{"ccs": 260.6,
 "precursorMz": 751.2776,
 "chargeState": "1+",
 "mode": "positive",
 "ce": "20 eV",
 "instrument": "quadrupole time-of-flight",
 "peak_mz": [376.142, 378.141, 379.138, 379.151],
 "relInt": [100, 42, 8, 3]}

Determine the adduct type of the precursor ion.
[2M+H]+
Which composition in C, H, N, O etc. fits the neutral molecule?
C19H22ClN3O3
For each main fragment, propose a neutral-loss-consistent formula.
376.142 C19H23ClN3O3+
Sum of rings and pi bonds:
10
